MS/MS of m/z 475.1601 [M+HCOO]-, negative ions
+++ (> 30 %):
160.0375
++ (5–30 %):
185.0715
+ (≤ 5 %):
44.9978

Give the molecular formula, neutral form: C22H21F3N4O2. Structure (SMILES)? Cc1ccc(-c2ccc(=O)n(CCCNC(=O)Nc3cccc(C(F)(F)F)c3)n2)cc1. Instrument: Orbitrap ID-X. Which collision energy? NCE 60%.
